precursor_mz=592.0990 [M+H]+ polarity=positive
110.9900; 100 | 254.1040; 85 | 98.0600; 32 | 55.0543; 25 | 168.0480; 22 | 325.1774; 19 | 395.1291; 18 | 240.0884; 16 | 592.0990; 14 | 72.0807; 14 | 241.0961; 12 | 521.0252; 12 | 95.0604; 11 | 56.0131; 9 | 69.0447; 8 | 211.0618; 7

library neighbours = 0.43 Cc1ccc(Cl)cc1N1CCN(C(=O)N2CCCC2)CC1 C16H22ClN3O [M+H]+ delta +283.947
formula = C23H26IN7O2S
class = Benzenoids > Benzene and substituted derivatives > N-phenylureas
smiles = O=C(Nc1cccc(Nc2ncc(I)c(NCCCNC(=O)c3cccs3)n2)c1)N1CCCC1
instrument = Orbitrap ID-X, MSn scans merged into one pseudo-MS2
collision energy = stepped or merged NCE 20/30/40/60
